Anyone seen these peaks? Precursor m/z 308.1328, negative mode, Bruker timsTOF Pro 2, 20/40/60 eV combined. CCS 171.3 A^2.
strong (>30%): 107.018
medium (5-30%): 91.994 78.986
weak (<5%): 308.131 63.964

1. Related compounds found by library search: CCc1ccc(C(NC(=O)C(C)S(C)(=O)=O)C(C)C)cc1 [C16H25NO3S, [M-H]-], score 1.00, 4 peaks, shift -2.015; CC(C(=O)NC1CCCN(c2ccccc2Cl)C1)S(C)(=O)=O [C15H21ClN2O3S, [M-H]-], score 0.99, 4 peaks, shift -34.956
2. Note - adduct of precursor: [M-H]-
3. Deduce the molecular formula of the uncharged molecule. C16H23NO3S
4. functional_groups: amide, sulfone, benzene ring
5. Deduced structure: CC(C(=O)NC1CCCCC1c1ccccc1)S(C)(=O)=O
6. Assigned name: 2-methanesulfonyl-N-(2-phenylcyclohexyl)propanamide
